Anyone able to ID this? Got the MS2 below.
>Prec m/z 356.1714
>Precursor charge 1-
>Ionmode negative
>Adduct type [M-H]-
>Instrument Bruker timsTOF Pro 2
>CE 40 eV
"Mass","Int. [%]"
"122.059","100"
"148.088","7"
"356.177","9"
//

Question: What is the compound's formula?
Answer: C18H23N5O3
Question: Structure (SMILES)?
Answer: COC1CC(c2nc(C3CC3)n[nH]2)N(C(=O)c2noc3c2CCCC3)C1
